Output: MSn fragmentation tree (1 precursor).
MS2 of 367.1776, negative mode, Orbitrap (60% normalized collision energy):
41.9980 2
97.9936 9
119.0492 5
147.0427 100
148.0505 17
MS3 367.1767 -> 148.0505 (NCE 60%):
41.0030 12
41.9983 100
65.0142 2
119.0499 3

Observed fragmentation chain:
C20H23N4O3- -(C13H17NO2)-> C7H6N3O-
So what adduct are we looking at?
[M-H]-
So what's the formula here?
C20H24N4O3
What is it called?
N-(tert-butyl)-2-(4-{[(2-oxo-2,3-dihydro-1H-benzimidazol-5-yl)amino]methyl}phenoxy)acetamide
Output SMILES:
CC(C)(C)NC(=O)COc1ccc(CNc2ccc3[nH]c(=O)[nH]c3c2)cc1
